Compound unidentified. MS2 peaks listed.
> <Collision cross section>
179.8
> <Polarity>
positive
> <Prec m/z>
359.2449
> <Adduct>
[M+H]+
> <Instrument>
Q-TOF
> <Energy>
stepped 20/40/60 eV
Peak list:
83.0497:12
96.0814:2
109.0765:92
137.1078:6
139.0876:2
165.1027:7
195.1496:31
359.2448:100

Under [M+H]+, neutral M equals 359.2449 - 1.0073 = 358.2376 Da.
Formula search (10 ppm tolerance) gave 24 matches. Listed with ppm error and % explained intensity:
C17H31FN4O3 -1.1 ppm, 100%
C20H30N4O2 +2.1 ppm, 100%
C18H35N2O3P -2.5 ppm, 100%
C13H27FN10O +6.4 ppm, 100%
C17H34N4O2S -7.3 ppm, 100%
Parsimony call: C20H30N4O2 (+2.1 ppm, RDBE 8) beats C17H31FN4O3, which covers the fragments equally but needs more heteroatom kinds.
Identify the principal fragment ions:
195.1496 C11H19N2O+, loss of C9H12N2O
165.1027 C9H13N2O+, loss of C11H18N2O
137.1078 C8H13N2+, loss of C12H18N2O2
109.0765 C6H9N2+, loss of C14H22N2O2
83.0497 C5H7O+, loss of C15H24N4O
Bond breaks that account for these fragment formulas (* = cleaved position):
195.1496 *N1C2CCC1CN(C(=O)C1(C)CC1)C2
165.1027 *C(=O)C(C)Cc1c(C)n[nH]c1C
137.1078 *C(C)Cc1c(C)n[nH]c1C
109.0765 *Cc1c(C)n[nH]c1C
Record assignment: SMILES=Cc1n[nH]c(C)c1CC(C)C(=O)N1C2CCC1CN(C(=O)C1(C)CC1)C2; formula=C20H30N4O2
